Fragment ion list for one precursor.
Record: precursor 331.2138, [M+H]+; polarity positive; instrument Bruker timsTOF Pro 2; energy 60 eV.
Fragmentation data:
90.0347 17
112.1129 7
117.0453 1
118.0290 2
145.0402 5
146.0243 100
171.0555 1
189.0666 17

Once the [M+H]+ adduct is accounted for, M = 331.2138 - 1.0073 = 330.2065 Da.
Candidates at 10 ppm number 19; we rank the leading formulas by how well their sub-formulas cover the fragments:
C18H26N4O2 +2.9 ppm, 100%
C11H26N10S +0.8 ppm, 97%
C15H27FN4O3 -0.6 ppm, 95%
C13H26F4N4O +6.8 ppm, 94%
C13H27ClN8 +5.5 ppm, 88%
Highest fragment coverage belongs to C18H26N4O2, which deviates by +2.9 ppm and has RDBE 8.
Product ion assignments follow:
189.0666 C10H9N2O2+, loss of C8H18N2
145.0402 C8H5N2O+, loss of C10H22N2O
112.1129 C7H14N+, loss of C11H13N3O2
Fragment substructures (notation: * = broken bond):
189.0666 *c1nc2ccccc2c(=O)n1CCO
145.0402 *c1nc2ccccc2c(=O)n1*
112.1129 *CC1CCCN(C)C1
Verdict: 3-(2-hydroxyethyl)-2-{methyl[(1-methylpiperidin-3-yl)methyl]amino}-3,4-dihydroquinazolin-4-one, formula C18H26N4O2, SMILES CN1CCCC(CN(C)c2nc3ccccc3c(=O)n2CCO)C1.
